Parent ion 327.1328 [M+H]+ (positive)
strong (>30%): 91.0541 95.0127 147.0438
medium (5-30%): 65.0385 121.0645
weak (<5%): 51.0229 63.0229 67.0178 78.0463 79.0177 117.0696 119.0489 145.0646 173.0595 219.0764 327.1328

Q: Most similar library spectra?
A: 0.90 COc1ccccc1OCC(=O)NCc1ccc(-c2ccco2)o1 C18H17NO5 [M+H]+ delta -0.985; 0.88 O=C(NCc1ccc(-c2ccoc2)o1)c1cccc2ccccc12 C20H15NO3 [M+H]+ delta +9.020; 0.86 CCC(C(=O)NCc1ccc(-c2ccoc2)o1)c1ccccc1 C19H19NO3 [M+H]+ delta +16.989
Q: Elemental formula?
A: C18H18N2O4
Q: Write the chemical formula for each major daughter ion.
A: 147.0438 C9H7O2+, 121.0645 C8H9O+, 91.0541 C7H7+, 65.0385 C5H5+, 51.0229 C4H3+
Q: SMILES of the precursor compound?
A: C(NC(=O)NCc1ccc(OC)cc1)c1ccc(-c2ccco2)o1
Q: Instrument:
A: Orbitrap ID-X, MSn scans merged into one pseudo-MS2
Q: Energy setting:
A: stepped or merged NCE 15/20/40/60
